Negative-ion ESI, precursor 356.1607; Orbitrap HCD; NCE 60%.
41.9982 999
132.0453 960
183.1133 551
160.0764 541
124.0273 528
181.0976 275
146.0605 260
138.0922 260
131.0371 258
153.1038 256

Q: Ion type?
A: [M-H]-
Q: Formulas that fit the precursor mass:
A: C13H24N7O3P (+0.4 ppm), C14H23F4N3O3 (+1.2 ppm), C19H23N3O4 (-2.5 ppm); 24 CHNOPSFCl formulas within 5 ppm
Q: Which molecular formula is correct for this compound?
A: C19H23N3O4
Q: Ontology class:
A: Organoheterocyclic compounds > Indoles and derivatives > Pyrroloindoles
Q: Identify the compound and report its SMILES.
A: CC(=O)N1c2ccccc2C2(O)CC3C(=O)NC(CC(C)C)C(=O)N3C12
Q: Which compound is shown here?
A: Protubonine A
